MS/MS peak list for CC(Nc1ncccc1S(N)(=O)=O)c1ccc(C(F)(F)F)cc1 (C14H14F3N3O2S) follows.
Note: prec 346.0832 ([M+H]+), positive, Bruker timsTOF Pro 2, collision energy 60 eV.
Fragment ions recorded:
strong (> 30 %): m/z 93.045 [C5H5N2+]; 133.045; 153.052
medium (5–30 %): m/z 127.036 [C7H5F2+]
weak (≤ 5 %): m/z 66.034; 104.063; 173.058 [C9H8F3+]
Collision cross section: 175.0
